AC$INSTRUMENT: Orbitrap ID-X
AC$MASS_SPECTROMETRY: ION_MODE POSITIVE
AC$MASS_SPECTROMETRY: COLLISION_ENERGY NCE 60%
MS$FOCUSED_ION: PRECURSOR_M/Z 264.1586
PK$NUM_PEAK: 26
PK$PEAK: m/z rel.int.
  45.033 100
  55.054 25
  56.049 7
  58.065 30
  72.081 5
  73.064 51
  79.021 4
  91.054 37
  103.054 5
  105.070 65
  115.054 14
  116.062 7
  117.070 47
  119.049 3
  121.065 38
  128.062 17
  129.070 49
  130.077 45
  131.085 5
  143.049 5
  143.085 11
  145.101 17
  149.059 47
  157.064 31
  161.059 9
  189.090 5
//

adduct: [M+H]+
formula: C15H21NO3
smiles: CCOC1CCNC(c2ccc(C(=O)OC)cc2)C1
